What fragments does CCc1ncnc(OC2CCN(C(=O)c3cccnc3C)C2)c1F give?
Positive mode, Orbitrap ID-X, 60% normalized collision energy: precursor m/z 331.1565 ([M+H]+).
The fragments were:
HIGH [30-100%]:
92.0491 [C6H6N+] / 110.0597 / 120.0440 [C7H6NO+]
MID [5-30%]:
65.0383 / 122.0597 [C7H8NO+] / 143.0612 [C6H8FN2O+]
LOW [0-5%]:
70.0649 [C4H8N+] / 189.1021 [C11H13N2O+]
